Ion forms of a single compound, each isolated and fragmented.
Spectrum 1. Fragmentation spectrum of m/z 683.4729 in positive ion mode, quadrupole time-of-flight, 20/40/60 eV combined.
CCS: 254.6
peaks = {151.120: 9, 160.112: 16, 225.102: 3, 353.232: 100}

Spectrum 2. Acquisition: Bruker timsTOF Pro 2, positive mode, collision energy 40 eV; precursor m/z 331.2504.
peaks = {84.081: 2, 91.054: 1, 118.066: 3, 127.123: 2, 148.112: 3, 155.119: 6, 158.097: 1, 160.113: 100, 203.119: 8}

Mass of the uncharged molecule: 330.2418 from 683.4729 as [2M+Na]+, 330.2431 from 331.2504 as [M+H]+.
FORMULA: C19H30N4O
FRAGMENTS: from the [M+H]+ precursor, 203.119 C12H15N2O+; 160.113 C11H14N+; 155.119 C8H15N2O+; 118.066 C8H8N+
SMILES: CN(C)C1CCCN(C(=O)NCc2ccccc2N2CCCC2)C1
